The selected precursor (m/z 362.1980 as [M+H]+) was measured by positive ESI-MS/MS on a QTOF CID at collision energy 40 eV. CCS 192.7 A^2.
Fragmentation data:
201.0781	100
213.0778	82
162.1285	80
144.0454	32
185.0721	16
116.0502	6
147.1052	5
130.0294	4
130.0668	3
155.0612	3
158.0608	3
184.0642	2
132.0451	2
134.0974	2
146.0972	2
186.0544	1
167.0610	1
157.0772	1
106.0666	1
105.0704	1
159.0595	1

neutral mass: 361.1903
fragments: 213.0778 C11H9N4O+; 201.0781 C10H9N4O+; 162.1285 C11H16N+; 147.1052 C10H13N+; 116.0502 C8H6N+
formula: C21H23N5O
smiles: CCc1ccc(NCc2nnc3n(C)c(=O)c4ccccc4n23)cc1CC
